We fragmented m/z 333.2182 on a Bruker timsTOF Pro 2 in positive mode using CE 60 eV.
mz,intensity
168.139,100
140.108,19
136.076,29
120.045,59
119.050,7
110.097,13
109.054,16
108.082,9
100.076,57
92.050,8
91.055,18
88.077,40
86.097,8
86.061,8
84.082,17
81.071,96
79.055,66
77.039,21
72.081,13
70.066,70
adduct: [M+H]+
fragments: 168.139 C10H18NO+, 81.071 C6H9+, 70.066 C4H8N+
diagnostic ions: 77.039 = phenyl
formula: C19H28N2O3
smiles: CCOc1ccccc1NC(=O)C(C)N1CCOCC2(CCC2)C1
